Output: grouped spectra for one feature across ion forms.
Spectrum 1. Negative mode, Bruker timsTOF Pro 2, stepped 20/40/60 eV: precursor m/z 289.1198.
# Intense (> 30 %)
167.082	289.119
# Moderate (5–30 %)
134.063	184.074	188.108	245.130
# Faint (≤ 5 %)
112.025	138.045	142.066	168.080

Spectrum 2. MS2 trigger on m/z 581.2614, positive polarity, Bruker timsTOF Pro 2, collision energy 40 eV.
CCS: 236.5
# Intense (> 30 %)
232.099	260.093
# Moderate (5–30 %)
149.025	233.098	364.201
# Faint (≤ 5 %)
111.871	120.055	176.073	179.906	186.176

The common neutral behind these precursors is 290.1271 from 289.1198 as [M-H]-; 290.1271 from 581.2614 as [2M+H]+.
Identify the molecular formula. C15H18N2O4. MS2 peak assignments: from the [M-H]- precursor, 245.130 C14H17N2O2-, 188.108 C12H14NO-, 168.080 C12H10N-, 167.082 C8H11N2O2-. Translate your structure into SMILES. CNC(=O)C1CCCCN1C(=O)c1ccc(C(=O)O)cc1.
